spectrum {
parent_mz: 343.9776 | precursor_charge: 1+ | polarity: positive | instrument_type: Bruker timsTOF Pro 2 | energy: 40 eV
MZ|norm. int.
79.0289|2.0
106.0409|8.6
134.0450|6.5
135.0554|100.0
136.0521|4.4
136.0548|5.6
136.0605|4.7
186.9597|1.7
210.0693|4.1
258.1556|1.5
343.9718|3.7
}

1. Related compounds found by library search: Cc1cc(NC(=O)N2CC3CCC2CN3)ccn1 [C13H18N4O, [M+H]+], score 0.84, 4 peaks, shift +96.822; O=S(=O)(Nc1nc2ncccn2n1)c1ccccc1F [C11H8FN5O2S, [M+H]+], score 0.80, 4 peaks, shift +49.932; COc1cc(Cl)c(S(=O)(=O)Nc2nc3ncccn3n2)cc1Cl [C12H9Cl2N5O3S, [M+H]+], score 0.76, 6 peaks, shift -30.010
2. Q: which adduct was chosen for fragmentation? [M+H]+
3. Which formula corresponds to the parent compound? C11H7Cl2N5O2S
4. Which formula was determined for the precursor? C11H8Cl2N5O2S+
5. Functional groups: sulfonamide, benzene ring, pyrimidine, aryl chloride
6. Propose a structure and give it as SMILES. O=S(=O)(Nc1nc2ncccn2n1)c1c(Cl)cccc1Cl
7. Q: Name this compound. 2,6-dichloro-N-{[1,2,4]triazolo[1,5-a]pyrimidin-2-yl}benzene-1-sulfonamide
